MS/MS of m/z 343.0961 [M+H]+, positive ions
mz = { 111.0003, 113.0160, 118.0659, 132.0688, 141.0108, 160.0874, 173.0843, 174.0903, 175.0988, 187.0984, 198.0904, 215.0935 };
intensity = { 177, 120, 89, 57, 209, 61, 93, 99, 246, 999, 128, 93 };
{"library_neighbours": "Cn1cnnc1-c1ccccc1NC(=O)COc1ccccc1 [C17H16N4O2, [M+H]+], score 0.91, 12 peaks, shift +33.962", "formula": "C17H15ClN4O2", "precursor_ion": "C17H16ClN4O2+", "fragments": "215.0935 C11H11N4O+; 187.0984 C10H11N4+; 160.0874 C9H10N3+; 141.0108 C7H6ClO+; 118.0659 C8H8N+; 113.0160 C6H6Cl+; 111.0003 C6H4Cl+", "smiles": "Cn1cnnc1-c1ccccc1NC(=O)COc1ccc(Cl)cc1", "instrument": "Bruker timsTOF Pro 2", "collision_energy": "40 eV", "ccs": "177.6"}
